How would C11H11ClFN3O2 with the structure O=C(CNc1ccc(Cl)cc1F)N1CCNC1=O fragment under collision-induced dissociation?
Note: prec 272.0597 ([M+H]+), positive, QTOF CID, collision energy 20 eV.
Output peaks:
272.0606  4, 254.0495  4, 158.0179  46, 127.0511  100, 87.0560  21.
Collision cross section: 158.0
